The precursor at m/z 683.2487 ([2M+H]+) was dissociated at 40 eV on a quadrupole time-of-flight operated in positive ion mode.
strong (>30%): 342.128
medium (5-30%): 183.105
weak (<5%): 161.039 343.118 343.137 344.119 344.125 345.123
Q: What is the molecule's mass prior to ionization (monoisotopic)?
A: 341.1198
Q: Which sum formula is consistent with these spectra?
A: C18H19N3O2S
Q: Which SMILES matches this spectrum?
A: Cc1n[nH]c(C)c1S(=O)(=O)N(C)c1ccc(-c2ccccc2)cc1
Q: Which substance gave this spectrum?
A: N-{[1,1'-biphenyl]-4-yl}-N,3,5-trimethyl-1H-pyrazole-4-sulfonamide
